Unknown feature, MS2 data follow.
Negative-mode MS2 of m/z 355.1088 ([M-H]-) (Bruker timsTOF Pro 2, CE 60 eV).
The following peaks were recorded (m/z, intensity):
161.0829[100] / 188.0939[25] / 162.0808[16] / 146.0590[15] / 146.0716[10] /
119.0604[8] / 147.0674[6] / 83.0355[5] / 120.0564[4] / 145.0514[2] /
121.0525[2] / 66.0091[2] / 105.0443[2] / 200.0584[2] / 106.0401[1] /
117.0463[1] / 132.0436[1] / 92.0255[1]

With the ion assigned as [M-H]-, the free molecule has mass 355.1088 + 1.0073 = 356.1161.
Elemental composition C17H17ClN6O (+2.4 ppm, RDBE 12), picked from 101 formulas within 10 ppm.
How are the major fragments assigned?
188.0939 C9H10N5-, loss of C8H6ClNO
161.0829 C8H9N4-, loss of C9H7ClN2O
147.0674 C7H7N4-, loss of C10H9ClN2O
Suggested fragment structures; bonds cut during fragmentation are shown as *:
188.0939 *CC(*)Nc1cc(CC)nc2ncnn12
147.0674 *c1cc(CC)nc2ncnn12
The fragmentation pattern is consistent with CCc1cc(NC2CCN(c3cccc(Cl)c3)C2=O)n2ncnc2n1, formula C17H17ClN6O.
